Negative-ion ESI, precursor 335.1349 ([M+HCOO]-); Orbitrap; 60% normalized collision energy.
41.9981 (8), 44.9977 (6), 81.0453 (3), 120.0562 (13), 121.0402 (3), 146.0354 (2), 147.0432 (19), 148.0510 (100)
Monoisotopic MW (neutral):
290.1379
Proposed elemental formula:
C14H18N4O3
Determine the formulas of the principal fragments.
148.0510 C7H6N3O-; 147.0432 C7H5N3O-; 120.0562 C6H6N3-; 81.0453 C4H5N2-; 41.9981 CNO-
Structure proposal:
O=C(CN1CCCC1CO)Nc1ccc2[nH]c(=O)[nH]c2c1
